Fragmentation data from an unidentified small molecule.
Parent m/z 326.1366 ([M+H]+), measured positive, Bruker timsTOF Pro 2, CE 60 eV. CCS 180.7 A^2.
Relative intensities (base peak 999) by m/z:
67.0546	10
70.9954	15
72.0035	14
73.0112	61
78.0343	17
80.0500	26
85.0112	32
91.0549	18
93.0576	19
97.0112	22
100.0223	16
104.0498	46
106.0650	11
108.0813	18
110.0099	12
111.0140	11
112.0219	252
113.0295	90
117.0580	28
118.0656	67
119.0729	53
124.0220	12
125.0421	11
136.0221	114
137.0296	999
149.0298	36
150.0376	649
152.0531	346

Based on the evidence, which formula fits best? C15H23N3OS2. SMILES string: CSC1(CNC(=O)NC(c2ncc(C)s2)C2CC2)CCC1.
